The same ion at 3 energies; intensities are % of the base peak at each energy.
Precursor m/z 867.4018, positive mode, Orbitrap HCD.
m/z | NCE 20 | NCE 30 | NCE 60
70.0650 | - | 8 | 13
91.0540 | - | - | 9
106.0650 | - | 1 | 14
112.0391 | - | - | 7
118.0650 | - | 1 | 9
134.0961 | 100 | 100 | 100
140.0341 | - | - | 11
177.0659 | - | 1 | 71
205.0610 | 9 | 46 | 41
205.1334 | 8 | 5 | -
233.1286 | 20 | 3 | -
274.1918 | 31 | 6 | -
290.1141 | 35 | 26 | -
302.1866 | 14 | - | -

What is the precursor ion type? [M+H]+
Empirical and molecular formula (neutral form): C45H54N8O10
Which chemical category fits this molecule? Peptidomimetics / Depsipeptides
Structure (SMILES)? CCC1NC(=O)C(NC(=O)c2ncccc2O)C(C)OC(=O)C(c2ccccc2)NC(=O)C2CC(=O)CCN2C(=O)C(Cc2ccc(N(C)C)cc2)N(C)C(=O)C2CCCN2C1=O
Proper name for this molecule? Pristinamycin IA
